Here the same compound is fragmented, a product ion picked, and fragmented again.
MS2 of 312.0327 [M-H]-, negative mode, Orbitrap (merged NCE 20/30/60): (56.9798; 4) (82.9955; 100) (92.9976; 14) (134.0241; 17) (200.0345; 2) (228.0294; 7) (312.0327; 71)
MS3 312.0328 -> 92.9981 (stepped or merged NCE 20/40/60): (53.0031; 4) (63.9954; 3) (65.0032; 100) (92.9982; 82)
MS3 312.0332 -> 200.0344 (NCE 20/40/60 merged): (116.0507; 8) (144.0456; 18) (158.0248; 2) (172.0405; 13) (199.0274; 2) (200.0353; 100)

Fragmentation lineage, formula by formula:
C16H10NO4S- -(C11H9NO2S)-> C5HO2-
C16H10NO4S- -(C5H4OS)-> C11H6NO3-
Formula: C16H11NO4S
Smiles: O=C(Oc1cccc(NC(=O)c2cccs2)c1)c1ccco1
